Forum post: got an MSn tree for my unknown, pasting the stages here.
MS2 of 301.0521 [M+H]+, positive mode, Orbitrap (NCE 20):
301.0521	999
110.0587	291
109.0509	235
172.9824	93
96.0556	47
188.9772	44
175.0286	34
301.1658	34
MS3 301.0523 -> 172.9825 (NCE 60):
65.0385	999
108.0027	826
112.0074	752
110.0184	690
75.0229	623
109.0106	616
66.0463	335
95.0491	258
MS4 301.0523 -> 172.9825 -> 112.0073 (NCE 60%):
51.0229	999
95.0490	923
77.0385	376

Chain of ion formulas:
C11H14ClN4O2S+ -(C4H8N4O)-> C7H6ClOS+ -(CHOS)-> C6H5Cl+
1. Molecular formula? C11H13ClN4O2S
2. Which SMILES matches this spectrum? c1(C)ccc(Cl)cc1S(=O)(=O)NCCc1ncn[nH]1
